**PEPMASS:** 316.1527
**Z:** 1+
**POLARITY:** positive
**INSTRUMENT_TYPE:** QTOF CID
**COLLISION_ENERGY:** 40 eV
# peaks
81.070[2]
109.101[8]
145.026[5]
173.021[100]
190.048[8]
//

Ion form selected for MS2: [M+H]+
Possible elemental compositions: C11H26NO7P (+2.3 ppm), C16H20F3NO2 (+2.6 ppm), C9H23FN5O4P (-5.5 ppm); 36 CHNOPSFCl formulas within 10 ppm
Which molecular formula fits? C16H20F3NO2
Assigned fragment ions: 190.048 C8H7F3NO+; 173.021 C8H4F3O+; 109.101 C8H13+
Substructure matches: amide, alcohol, benzene ring, aryl fluoride
Elucidated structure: O=C(NCC1CCCC(CO)C1)c1cccc(C(F)F)c1F
